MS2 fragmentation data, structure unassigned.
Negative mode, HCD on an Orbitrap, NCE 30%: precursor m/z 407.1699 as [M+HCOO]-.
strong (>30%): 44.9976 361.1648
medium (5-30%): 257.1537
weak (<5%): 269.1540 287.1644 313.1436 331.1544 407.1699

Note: [M+HCOO]- assumed; M = 407.1699 - 44.9982 = 362.1717 Da.
Within 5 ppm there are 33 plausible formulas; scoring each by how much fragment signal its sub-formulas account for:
C14H27FN6S2 -1.6 ppm, 39%
C10H24F2N6O6 -2.3 ppm, 39%
C20H26O6 -3.4 ppm, 39%
C11H28FN4O6P -3.7 ppm, 39%
Candidate C20H26O6 preferred (-3.4 ppm, RDBE 8); candidates such as C14H27FN6S2 achieve the same coverage only with more heteroatom kinds.
Candidate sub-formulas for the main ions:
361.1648 C20H25O6-, loss of formic acid from the adduct (CH2O2)
313.1436 C19H21O4-, loss of C2H6O4
287.1644 C18H23O3-, loss of C3H4O5
257.1537 C17H21O2-, loss of C4H6O6
44.9976 CHO2-, loss of C20H26O6
Which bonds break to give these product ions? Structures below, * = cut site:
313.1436 *CC12C(CCC(C)(C)C1*)OC(=O)C13CC(CC(O)C12)C(=C)C3=O
Identified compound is Nodosin; C20H26O6; C=C1C(=O)C23CC1CC(O)C2C12COC(O)C1C(C)(C)CCC2OC3=O
Spatial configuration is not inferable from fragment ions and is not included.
